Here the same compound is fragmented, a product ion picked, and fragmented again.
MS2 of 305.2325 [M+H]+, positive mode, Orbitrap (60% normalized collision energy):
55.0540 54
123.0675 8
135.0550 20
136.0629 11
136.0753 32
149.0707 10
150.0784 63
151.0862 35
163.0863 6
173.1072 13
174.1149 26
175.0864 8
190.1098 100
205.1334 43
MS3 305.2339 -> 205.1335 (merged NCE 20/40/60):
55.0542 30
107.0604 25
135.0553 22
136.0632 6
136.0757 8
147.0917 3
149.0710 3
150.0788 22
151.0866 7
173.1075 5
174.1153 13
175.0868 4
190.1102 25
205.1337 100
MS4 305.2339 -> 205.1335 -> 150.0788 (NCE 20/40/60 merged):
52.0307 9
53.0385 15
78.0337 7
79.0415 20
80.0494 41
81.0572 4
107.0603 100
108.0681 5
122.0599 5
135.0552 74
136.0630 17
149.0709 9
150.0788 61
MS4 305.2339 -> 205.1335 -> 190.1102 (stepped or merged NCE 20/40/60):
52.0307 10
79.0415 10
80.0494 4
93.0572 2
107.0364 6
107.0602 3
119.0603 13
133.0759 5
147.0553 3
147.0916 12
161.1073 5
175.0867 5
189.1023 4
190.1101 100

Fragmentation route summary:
C17H29N4O+ -(C5H12N2)-> C12H17N2O+ -(C4H7)-> C8H10N2O+
C17H29N4O+ -(C5H12N2)-> C12H17N2O+ -(CH3)-> C11H14N2O+
formula	C17H28N4O
smiles	c1c(N2CCC(N3CCN(C)CC3)CC2)ccc(N)c1OC
